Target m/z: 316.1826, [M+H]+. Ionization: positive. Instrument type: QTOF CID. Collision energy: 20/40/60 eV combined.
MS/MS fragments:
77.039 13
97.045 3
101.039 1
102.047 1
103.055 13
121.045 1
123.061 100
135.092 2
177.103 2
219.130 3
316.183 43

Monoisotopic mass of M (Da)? 315.1747. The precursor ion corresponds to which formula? C18H23FN3O+. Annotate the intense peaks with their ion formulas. 219.130 C13H16FN2+, 123.061 C8H8F+, 97.045 C6H6F+, 77.039 C6H5+. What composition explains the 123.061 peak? C8H8F+. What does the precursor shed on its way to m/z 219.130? C5H7NO. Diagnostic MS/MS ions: 77.039 = phenyl. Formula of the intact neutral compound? C18H22FN3O. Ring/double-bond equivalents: 9. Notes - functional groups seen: lactam; benzene ring; pyrazole; aryl fluoride. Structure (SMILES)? Cc1ccc(F)c(Cn2nc(C)c(C3CCCC(=O)N3)c2C)c1.
